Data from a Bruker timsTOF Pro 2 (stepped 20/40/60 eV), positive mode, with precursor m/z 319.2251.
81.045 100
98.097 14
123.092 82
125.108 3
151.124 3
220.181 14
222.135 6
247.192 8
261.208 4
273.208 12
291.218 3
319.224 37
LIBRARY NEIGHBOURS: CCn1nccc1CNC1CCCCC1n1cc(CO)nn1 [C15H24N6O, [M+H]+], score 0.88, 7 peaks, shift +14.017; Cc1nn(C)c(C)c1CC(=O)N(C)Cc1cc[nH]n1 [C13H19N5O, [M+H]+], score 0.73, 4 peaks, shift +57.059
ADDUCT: [M+H]+
FORMULA: C16H26N6O
FRAGMENTS: 220.181 C13H22N3+, 123.092 C7H11N2+, 98.097 C6H12N+, 81.045 C4H5N2+
RDBE: 7
SMILES: CC(C)n1ccc(CNC2CCCCC2n2cc(CO)nn2)n1
